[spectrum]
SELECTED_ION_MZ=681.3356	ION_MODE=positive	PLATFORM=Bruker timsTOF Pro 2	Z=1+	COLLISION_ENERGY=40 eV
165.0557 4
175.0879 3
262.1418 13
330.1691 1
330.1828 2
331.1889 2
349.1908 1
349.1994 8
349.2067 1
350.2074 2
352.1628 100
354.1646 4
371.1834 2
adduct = [2M+Na]+
formula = C18H23N3O3
name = 1-(3,4-dimethoxybenzoyl)-2-[(1H-pyrazol-1-yl)methyl]piperidine
smiles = COc1ccc(C(=O)N2CCCCC2Cn2cccn2)cc1OC
